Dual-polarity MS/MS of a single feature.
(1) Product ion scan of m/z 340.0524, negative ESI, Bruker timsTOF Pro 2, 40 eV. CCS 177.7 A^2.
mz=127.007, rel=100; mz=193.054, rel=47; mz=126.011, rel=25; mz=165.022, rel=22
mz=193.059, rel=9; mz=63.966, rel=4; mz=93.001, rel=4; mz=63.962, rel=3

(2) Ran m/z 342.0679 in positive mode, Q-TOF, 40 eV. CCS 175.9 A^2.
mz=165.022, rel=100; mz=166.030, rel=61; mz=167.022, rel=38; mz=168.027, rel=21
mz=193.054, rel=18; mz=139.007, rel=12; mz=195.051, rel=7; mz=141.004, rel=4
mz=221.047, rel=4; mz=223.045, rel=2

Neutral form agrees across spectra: 341.0597 from 340.0524 as [M-H]-; 341.0606 from 342.0679 as [M+H]+.
- Top-ranked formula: C14H16ClN3O3S
- What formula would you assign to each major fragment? from the [M-H]- precursor, 165.022 C8H6ClN2-; 93.001 C2H5O2S-
- SMILES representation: c1(Cl)ccc2nc(CS(=O)(=O)C(C)C(=O)NC3CC3)cn2c1
